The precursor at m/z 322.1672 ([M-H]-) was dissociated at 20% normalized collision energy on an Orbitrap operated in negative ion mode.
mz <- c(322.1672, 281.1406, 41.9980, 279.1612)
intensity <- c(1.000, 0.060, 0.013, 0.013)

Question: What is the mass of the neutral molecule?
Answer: 323.1746
Question: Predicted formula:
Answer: C18H21N5O
Question: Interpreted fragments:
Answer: 281.1406 C16H17N4O-
Question: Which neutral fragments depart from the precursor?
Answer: C2H3N (acetonitrile) to 281.1406
Question: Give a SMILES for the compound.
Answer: Cc1nnc(-c2nnc(NCC3CCCCC3)c3ccccc23)o1
Question: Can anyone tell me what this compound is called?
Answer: N-(CYCLOHEXYLMETHYL)-4-(5-METHYL-1,3,4-OXADIAZOL-2-YL)PHTHALAZIN-1-AMINE
